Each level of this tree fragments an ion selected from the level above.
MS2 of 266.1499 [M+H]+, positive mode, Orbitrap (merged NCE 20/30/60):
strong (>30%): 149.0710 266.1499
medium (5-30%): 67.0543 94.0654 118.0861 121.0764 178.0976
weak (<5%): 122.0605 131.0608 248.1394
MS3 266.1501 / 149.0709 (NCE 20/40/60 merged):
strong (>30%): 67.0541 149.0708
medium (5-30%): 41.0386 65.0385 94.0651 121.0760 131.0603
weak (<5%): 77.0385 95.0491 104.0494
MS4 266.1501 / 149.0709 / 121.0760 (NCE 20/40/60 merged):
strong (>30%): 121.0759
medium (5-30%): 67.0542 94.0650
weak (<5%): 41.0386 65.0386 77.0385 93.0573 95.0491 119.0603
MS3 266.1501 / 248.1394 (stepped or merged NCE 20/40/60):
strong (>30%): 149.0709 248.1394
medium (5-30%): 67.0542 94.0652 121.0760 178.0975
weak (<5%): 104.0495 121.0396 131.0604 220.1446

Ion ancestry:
C13H20N3O3+, minus C5H11NO2 gives C8H9N2O+, minus CO gives C7H9N2+
C13H20N3O3+, minus H2O gives C13H18N3O2+
{"formula": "C13H19N3O3", "smiles": "CC(C)c1ncncc1C(=O)NCC(C)(C)C(=O)O"}
